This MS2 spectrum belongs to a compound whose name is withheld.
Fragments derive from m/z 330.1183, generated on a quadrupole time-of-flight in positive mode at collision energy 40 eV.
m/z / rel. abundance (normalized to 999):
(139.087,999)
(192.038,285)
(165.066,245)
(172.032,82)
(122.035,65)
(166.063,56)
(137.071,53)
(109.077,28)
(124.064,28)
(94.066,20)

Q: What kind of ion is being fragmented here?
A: [M+H]+
Q: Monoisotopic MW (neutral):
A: 329.1100
Q: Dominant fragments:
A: 192.038 C6H5F3N3O+; 172.032 C6H4F2N3O+; 166.063 C7H8N3O2+; 165.066 C8H9N2O2+; 139.087 C7H11N2O+; 137.071 C7H9N2O+; 122.035 C5H4N3O+
Q: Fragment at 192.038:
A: C6H5F3N3O+
Q: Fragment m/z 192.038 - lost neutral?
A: C7H10N2O
Q: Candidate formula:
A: C13H14F3N5O2
Q: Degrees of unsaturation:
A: 8
Q: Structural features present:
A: urea, pyridine, pyrazole, trifluoromethyl
Q: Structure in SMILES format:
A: c1(NC(=O)Nc2c(C)ccn(C)c2=O)ccn(CC(F)(F)F)n1
Q: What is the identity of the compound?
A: 1-(1,4-dimethyl-2-oxo-1,2-dihydropyridin-3-yl)-3-[1-(2,2,2-trifluoroethyl)-1H-pyrazol-3-yl]urea
